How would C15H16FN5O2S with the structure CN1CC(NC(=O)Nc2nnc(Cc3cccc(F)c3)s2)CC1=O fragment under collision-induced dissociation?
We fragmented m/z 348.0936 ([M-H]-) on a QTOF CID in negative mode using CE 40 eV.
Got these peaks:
mz | 72.986 | 134.041 | 146.007 | 165.004 | 166.014 | 181.072 | 208.035
Abund | 28 | 4 | 4 | 2 | 23 | 2 | 100
